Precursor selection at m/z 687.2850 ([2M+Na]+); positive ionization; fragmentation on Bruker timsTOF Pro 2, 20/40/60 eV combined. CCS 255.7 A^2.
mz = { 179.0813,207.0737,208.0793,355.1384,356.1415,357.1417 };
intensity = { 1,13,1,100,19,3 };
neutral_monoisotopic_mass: 332.1485. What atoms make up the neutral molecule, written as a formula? C16H20N4O4. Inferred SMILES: CNC(=O)CCNC(=O)CCc1nc(-c2ccc(OC)cc2)no1. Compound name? 3-{3-[3-(4-methoxyphenyl)-1,2,4-oxadiazol-5-yl]propanamido}-N-methylpropanamide.
